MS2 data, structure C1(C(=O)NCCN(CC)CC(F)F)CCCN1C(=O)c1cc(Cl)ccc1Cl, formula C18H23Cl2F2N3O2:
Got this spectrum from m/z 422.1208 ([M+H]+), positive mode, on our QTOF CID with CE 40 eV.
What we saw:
136.094(5), 172.956(100), 242.014(50), 313.051(6)
